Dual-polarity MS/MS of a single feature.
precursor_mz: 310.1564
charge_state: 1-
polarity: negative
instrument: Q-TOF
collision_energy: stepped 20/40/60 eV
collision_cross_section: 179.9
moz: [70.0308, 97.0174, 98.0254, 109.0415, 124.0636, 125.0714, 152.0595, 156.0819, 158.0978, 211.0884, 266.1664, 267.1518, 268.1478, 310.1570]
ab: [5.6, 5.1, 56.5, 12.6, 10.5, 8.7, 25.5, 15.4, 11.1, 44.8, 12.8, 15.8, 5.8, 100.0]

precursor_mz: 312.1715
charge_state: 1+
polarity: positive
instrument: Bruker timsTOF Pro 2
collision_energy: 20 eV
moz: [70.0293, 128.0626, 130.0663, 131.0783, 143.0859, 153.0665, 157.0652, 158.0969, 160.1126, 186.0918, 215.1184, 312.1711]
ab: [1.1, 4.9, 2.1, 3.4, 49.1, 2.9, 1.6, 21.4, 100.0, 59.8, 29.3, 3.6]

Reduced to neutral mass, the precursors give 311.1637 from 310.1564 as [M-H]-; 311.1642 from 312.1715 as [M+H]+.
- Formula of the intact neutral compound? C18H21N3O2
- Give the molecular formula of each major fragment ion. from the [M-H]- precursor, 266.1664 C17H20N3-; 158.0978 C11H12N-; 156.0819 C11H10N-; 152.0595 C7H8N2O2-; 109.0415 C5H5N2O-
- Give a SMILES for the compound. CCc1noc(C)c1NC(=O)N1Cc2ccccc2C2(CC2)C1
